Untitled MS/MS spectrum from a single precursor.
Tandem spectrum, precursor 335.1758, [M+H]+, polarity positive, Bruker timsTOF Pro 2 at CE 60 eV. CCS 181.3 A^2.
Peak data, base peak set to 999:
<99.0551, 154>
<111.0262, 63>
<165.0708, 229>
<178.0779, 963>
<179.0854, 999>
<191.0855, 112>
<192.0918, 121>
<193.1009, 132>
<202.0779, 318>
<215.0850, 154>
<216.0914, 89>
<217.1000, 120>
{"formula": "C21H22N2O2", "smiles": "O=C1CN(C(=O)CCCc2ccc3c(c2)-c2ccccc2C3)CCN1"}
